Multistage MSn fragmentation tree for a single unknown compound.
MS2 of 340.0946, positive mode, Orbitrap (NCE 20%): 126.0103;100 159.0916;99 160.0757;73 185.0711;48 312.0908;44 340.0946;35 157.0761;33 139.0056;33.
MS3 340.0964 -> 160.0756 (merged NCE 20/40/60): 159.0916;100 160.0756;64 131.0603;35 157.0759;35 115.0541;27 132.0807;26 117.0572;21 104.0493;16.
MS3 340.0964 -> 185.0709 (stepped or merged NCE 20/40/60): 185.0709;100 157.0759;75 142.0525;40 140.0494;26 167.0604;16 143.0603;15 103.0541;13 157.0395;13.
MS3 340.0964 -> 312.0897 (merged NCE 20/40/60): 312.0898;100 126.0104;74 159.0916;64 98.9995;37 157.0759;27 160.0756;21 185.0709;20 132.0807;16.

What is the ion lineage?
C17H15ClN5O+ -(C7H5ClN4)-> C10H10NO+
C17H15ClN5O+ -(N2)-> C17H15ClN3O+
Question: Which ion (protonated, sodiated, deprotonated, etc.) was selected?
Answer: [M+H]+
Question: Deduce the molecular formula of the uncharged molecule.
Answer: C17H14ClN5O
Question: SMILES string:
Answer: CC1Cc2ccccc2N1C(=O)c1nnn(-c2ccc(Cl)cc2)n1
